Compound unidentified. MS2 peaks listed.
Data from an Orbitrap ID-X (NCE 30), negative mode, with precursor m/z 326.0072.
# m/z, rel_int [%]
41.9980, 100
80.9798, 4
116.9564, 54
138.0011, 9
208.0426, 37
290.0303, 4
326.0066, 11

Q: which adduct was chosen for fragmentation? [M-H]-. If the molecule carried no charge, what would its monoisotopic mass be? 327.0154. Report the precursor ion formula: C14H13ClNO2S2-. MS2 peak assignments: 290.0303 C14H12NO2S2-; 208.0426 C10H10NO2S-; 138.0011 C6H4NOS-; 116.9564 C4H2ClS-; 41.9980 CNO-. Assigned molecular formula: C14H14ClNO2S2. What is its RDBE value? 8. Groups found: amide, alcohol, thiophene, aryl chloride. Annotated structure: O=C(NCC1(O)CCCc2sccc21)c1ccc(Cl)s1.
